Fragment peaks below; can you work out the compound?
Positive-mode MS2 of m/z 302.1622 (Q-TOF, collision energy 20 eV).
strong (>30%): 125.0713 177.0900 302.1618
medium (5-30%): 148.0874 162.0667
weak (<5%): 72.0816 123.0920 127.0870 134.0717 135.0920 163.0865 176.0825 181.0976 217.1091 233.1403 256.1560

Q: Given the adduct [M+H]+, what is the neutral mass? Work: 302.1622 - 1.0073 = 301.1549 Da.
Mass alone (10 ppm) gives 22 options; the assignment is C15H19N5O2, error +3.5 ppm, RDBE 9.
Key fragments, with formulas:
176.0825 C9H10N3O+, loss of C6H10N2O
162.0667 C8H8N3O+, loss of C7H12N2O
148.0874 C8H10N3+, loss of C7H10N2O2
134.0717 C7H8N3+, loss of C8H12N2O2
125.0713 C6H9N2O+, loss of C9H11N3O
Pieces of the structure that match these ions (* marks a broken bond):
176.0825 *Cc1cc(-c2cnn(C)c2C)no1
162.0667 *c1cc(-c2cnn(C)c2C)no1
125.0713 *Oc1c(C)nn(C)c1C
Assigned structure Cc1nn(C)c(C)c1OCc1cc(-c2cnn(C)c2C)no1; molecular formula C15H19N5O2.
